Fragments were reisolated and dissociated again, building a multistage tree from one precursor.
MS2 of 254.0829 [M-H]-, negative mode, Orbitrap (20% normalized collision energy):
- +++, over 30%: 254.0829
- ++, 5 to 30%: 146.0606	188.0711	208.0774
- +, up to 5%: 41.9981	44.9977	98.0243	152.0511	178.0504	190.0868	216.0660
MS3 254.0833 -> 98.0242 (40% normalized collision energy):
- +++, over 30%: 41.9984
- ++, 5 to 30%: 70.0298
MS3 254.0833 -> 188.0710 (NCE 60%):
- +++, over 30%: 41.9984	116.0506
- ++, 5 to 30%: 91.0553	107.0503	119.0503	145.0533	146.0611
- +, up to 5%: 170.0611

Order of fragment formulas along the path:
C12H13FNO4- -(C8H9FO2)-> C4H4NO2-
C12H13FNO4- -(CH3FO2)-> C11H10NO2-
Formula: C12H14FNO4. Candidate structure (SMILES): Cc1ccc(F)c(C(=O)NCC(C)(O)C(=O)O)c1.
